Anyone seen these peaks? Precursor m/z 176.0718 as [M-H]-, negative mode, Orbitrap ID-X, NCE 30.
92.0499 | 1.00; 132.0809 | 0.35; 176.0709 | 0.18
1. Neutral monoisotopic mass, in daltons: 177.0790
2. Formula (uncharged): C10H11NO2
3. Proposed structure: O=C(O)C1(Nc2ccccc2)CC1
